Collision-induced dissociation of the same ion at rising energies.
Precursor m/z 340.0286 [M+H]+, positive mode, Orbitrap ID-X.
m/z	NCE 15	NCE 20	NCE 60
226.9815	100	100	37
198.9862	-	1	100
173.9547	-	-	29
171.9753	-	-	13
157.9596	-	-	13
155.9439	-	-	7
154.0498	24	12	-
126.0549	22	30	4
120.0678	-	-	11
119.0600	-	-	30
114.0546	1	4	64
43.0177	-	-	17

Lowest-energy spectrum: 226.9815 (C8H8BrN2O+) on top. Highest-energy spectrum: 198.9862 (C7H8BrN2+) on top.
Q: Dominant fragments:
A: 226.9815 C8H8BrN2O+, 198.9862 C7H8BrN2+, 157.9596 C5H5BrN+, 154.0498 C7H8NO3+, 126.0549 C6H8NO2+, 120.0678 C7H8N2+, 119.0600 C7H7N2+, 114.0546 C5H8NO2+
Q: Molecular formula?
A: C13H14BrN3O3
Q: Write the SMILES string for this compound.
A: c1(COCC(=O)N(C)c2ccc(Br)cn2)cc(C)on1
